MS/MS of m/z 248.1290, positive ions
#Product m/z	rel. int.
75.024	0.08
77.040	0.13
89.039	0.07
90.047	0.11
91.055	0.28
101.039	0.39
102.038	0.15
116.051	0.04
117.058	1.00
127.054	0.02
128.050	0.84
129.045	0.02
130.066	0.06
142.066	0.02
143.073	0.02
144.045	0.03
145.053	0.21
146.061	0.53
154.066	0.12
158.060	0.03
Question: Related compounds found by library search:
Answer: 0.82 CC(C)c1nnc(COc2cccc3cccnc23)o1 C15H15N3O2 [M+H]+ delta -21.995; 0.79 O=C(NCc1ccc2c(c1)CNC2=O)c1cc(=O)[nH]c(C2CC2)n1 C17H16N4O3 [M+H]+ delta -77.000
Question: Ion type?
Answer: [M+H]+
Question: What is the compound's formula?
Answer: C14H17NO3
Question: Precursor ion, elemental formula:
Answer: C14H18NO3+
Question: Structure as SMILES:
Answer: CCOCC(O)COc1cccc2cccnc12
Question: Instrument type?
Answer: Bruker timsTOF Pro 2
Question: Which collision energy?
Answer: 60 eV
